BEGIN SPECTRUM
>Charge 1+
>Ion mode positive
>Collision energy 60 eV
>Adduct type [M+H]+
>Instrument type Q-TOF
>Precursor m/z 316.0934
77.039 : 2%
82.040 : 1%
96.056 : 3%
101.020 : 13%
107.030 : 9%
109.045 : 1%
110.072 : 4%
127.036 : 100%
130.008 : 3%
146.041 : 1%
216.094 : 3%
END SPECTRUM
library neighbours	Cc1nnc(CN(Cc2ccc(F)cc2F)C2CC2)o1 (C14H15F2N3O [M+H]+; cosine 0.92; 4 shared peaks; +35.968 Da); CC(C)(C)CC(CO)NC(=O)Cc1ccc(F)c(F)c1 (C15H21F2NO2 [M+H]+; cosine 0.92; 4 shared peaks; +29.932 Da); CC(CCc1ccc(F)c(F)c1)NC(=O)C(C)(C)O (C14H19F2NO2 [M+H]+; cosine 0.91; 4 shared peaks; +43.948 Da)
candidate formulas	C16H17N3S2 (-0.8 ppm), C13H15F2N3O2S (+2.6 ppm), C10H14ClN7O3 (+4.6 ppm), C10H13F4N3O4 (+6.0 ppm), C8H18FN5O3S2 (+8.3 ppm); 51 CHNOPSFCl formulas within 10 ppm
formula	C13H15F2N3O2S
fragments	127.036 C7H5F2+; 107.030 C7H4F+
smiles	O=S(=O)(Cc1ccc(F)cc1F)Nc1cc(C(C)C)n[nH]1
